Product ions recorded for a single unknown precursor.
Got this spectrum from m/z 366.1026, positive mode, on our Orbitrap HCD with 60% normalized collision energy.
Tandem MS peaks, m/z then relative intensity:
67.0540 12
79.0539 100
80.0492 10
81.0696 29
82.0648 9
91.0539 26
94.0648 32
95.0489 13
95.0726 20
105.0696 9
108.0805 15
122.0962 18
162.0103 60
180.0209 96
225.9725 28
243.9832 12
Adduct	[M+H]+
Neutral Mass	365.0965
Precursor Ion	C17H21ClN3O2S+
Fragments	225.9725 C9H5ClNO2S+, 162.0103 C9H5ClN+, 122.0962 C8H12N+, 95.0726 C6H9N+, 94.0648 C6H8N+, 91.0539 C7H7+, 81.0696 C6H9+, 79.0539 C6H7+
Formula	C17H20ClN3O2S
Rdbe	9
Groups	primary amine; sulfonamide; benzene ring; pyridine; pyrrolidine; aryl chloride
Smiles	NCC1CN(S(=O)(=O)c2cccc3c(Cl)ccnc23)C2(CCC2)C1
